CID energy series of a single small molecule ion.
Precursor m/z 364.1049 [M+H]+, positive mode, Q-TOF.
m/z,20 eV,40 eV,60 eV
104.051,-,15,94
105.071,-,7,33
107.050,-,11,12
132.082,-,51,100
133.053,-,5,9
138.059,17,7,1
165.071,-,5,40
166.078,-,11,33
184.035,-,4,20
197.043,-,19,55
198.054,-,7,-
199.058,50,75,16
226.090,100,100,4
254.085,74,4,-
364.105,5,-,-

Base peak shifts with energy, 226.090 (C11H16NO2S+) first, then 132.082 (C9H10N+) at the top of the ramp.
Q: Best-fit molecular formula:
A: C18H21NO3S2
Q: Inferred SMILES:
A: CCS(=O)(=O)CCNC(=O)C(Sc1ccccc1)c1ccccc1
